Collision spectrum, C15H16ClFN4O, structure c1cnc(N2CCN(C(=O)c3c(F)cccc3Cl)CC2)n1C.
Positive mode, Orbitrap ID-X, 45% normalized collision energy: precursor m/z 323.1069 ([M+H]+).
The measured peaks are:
[124.0868]=13 <C6H10N3+> | [156.9850]=100 <C7H3ClFO+> | [200.0274]=7 <C9H8ClFNO+> | [226.0432]=10 <C11H10ClFNO+> | [249.1136]=4 <C15H13N4+> | [323.1069]=21 <C15H17ClFN4O+>
